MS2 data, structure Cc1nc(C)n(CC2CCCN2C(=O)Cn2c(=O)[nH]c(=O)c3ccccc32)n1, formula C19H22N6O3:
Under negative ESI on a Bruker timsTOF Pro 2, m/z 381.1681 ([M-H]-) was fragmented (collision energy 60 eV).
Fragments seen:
# Mass, I(rel)
145.0415, 999
96.0565, 374
173.0355, 345
131.0401, 76
102.0351, 73
132.0334, 70
201.0304, 70
160.0371, 61
Ion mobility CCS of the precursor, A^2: 189.9
